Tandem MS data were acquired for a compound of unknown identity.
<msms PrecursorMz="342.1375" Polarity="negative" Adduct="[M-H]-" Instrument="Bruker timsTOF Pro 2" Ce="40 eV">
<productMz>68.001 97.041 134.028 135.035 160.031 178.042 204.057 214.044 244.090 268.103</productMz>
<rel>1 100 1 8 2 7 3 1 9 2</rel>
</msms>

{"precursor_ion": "C17H17FN5O2-", "fragments": "244.090 C13H11FN3O-, 178.042 C8H5FN3O-, 135.035 C7H4FN2-, 97.041 C4H5N2O-", "formula": "C17H18FN5O2", "name": "4-[2-(5-ethyl-1,2,4-oxadiazol-3-yl)piperidine-1-carbonyl]-6-fluoro-1H-1,3-benzodiazole", "smiles": "CCc1nc(C2CCCCN2C(=O)c2cc(F)cc3[nH]cnc23)no1"}
